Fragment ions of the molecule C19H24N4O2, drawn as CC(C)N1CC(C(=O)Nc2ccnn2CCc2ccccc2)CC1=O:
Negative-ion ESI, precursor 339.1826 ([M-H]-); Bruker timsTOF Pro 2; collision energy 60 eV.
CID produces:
65.0159:5[C3HN2-] 82.0417:100[C3H4N3-] 94.0412:4[C4H4N3-] 108.0206:51[C4H2N3O-] 109.0169:9 110.0241:5[C5H4NO2-] 112.0773:4[C6H10NO-] 134.0360:3[C6H4N3O-] 136.0512:3[C6H6N3O-] 150.0669:6[C7H8N3O-] 152.0719:16[C8H10NO2-] 163.0387:12[C7H5N3O2-]
Ion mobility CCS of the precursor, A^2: 187.5
